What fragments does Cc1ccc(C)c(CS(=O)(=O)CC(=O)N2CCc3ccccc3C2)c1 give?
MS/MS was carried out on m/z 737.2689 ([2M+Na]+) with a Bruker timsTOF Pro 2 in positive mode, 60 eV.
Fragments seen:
380.1294 999 C20H23NNaO3S+
316.1684 214
198.0890 106 C11H13NNaO+
156.0792 91 C9H11NNa+
154.0629 34 C9H9NNa+
119.0864 513 C9H11+
CCS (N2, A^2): 266.8
